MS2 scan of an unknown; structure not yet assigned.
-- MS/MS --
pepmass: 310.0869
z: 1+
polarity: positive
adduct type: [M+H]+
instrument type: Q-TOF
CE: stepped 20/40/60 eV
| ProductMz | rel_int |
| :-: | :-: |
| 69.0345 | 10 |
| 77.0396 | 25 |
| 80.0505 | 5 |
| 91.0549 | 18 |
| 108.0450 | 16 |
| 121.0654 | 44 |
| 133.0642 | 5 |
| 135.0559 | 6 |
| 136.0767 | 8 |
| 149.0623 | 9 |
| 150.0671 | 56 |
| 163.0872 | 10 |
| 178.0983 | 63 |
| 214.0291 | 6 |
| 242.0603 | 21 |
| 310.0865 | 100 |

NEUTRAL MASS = 309.0783
PRECURSOR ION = C13H16N3O4S+
FRAGMENTS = 242.0603 C9H12N3O3S+, 214.0291 C7H8N3O3S+, 121.0654 C8H9O+, 91.0549 C7H7+, 77.0396 C6H5+
DIAGNOSTIC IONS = 77.0396 = phenyl
FORMULA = C13H15N3O4S
RDBE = 8
GROUPS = sulfonamide; benzene ring
SMILES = c1ccc(OCC)cc1S(=O)(=O)Nc1noc(C2CC2)n1
NAME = N-(5-cyclopropyl-1,2,4-oxadiazol-3-yl)-3-ethoxybenzene-1-sulfonamide
